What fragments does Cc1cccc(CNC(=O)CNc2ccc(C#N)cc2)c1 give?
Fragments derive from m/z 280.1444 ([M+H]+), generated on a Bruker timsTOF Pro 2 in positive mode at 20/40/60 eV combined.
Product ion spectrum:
ms2 <- data.frame(Mz = c(77.039, 79.055, 102.035, 103.055, 104.052, 105.071, 131.061),
  int = c(10, 8, 3, 8, 3, 100, 22),
  ann = c("C6H5+", "C6H7+", "C7H4N+", "C8H7+", "C7H6N+", "C8H9+", "C8H7N2+"))
CCS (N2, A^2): 246.2
